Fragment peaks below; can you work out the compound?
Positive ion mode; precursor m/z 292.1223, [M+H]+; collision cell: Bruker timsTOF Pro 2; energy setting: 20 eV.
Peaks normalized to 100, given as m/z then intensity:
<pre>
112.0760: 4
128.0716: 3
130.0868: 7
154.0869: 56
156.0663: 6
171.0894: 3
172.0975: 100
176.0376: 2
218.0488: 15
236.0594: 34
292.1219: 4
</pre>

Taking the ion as [M+H]+, the neutral mass is 292.1223 - 1.0073 = 291.1150 Da.
Accurate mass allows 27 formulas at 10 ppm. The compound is C12H21NO5S (+3.4 ppm, 3 rings plus double bonds).
Sub-formulas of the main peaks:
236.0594 C8H14NO5S+, loss of butene (C4H8)
218.0488 C8H12NO4S+, loss of C4H10O
172.0975 C8H14NO3+, loss of C4H8O2S
154.0869 C8H12NO2+, loss of C4H10O3S
130.0868 C6H12NO2+, loss of C6H10O3S
Substructures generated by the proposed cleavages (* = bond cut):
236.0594 *S(=O)(=O)CC(=O)N1CCC(C(=O)O)CC1
218.0488 *C(=O)C1CCN(C(=O)CS(*)(=O)=O)CC1
172.0975 *CC(=O)N1CCC(C(=O)O)CC1
154.0869 *CC(=O)N1CCC(C(*)=O)CC1
Verdict: N1(C(=O)CS(=O)(=O)C(C)(C)C)CCC(C(=O)O)CC1 (formula C12H21NO5S).
